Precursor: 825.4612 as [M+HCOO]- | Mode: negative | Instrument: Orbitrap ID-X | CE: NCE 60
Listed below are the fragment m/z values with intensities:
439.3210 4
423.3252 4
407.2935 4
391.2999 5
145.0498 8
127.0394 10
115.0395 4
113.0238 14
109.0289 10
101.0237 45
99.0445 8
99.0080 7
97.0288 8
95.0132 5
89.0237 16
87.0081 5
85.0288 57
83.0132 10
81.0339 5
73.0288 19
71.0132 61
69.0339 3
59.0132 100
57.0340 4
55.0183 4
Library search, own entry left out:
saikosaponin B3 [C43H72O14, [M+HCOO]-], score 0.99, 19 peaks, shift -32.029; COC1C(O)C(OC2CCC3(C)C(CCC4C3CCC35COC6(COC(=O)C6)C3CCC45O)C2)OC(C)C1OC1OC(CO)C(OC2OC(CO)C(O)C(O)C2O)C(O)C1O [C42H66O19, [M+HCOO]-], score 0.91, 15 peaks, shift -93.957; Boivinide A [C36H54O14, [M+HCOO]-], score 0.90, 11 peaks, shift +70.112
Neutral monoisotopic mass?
780.4660
Best-fit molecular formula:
C42H68O13
Fragment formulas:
101.0237 C4H5O3-; 85.0288 C4H5O2-; 73.0288 C3H5O2-; 71.0132 C3H3O2-; 59.0132 C2H3O2-
Is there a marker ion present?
113.0238 = hexuronic-acid or hexose ring fragment, 59.0132 = acetate or sugar cross-ring ion
Assigned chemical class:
Lipids and lipid-like molecules > Prenol lipids
Which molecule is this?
saikosaponin B
Q: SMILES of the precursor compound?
CC1OC(OC2CCC3(C)C(CCC4(C)C3C=CC3=C5CC(C)(C)CCC5(CO)C(O)CC34C)C2(C)CO)C(O)C(OC2OC(CO)C(O)C(O)C2O)C1O
Family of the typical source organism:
Apiaceae
